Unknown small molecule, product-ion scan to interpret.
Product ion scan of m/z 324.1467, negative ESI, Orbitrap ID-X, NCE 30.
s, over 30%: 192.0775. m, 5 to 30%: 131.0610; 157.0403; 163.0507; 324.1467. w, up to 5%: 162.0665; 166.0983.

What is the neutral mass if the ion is [M-H]-? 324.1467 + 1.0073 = 325.1540 Da.
Candidates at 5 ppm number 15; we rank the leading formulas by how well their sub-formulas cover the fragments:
C17H19N5O2 +0.3 ppm, 100%
C14H20FN5O3 -3.2 ppm, 100%
C15H24N3O3P -4.8 ppm, 100%
Coverage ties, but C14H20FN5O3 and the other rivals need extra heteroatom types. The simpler C17H19N5O2 is right (+0.3 ppm; RDBE 11).
Candidate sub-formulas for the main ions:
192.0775 C9H10N3O2-, loss of C8H8N2
166.0983 C8H12N3O-, loss of C9H6N2O
163.0507 C8H7N2O2-, loss of C9H11N3
157.0403 C9H5N2O-, loss of C8H13N3O
131.0610 C8H7N2-, loss of C9H11N3O2
Substructures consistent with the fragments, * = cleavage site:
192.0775 *C(=O)Nc1cc(C2CCOCC2)[nH]n1
166.0983 *Nc1cc(C2CCOCC2)[nH]n1
157.0403 *C(=O)Cc1ccc2cn[nH]c2c1
131.0610 *Cc1ccc2cn[nH]c2c1
Everything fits O=C(Cc1ccc2cn[nH]c2c1)Nc1cc(C2CCOCC2)[nH]n1, a C17H19N5O2 molecule.
